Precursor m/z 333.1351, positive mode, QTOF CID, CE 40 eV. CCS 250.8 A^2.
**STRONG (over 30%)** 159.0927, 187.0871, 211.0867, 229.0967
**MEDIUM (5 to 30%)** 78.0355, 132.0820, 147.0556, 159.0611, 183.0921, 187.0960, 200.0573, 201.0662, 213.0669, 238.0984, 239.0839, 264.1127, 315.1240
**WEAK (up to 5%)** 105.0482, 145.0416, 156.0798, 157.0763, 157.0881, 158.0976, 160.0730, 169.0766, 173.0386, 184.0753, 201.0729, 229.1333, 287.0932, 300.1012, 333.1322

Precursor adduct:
[M+H]+
Monoisotopic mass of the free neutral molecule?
332.1273
Write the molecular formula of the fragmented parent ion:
C19H17N4O2+
Annotate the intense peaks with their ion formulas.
315.1240 C19H15N4O+, 187.0871 C11H11N2O+, 159.0927 C10H11N2+, 147.0556 C8H7N2O+, 132.0820 C9H10N+
State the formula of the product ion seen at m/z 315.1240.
C19H15N4O+
Which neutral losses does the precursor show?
H2O (water) to 315.1240
Give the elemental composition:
C19H16N4O2
How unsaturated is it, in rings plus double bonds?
14
Does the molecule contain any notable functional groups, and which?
amide; benzene ring; pyridine; indole; pyrimidine
Top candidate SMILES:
c12ccccn1c(=O)c(C(=O)Nc1ccc3c(ccn3CC)c1)cn2
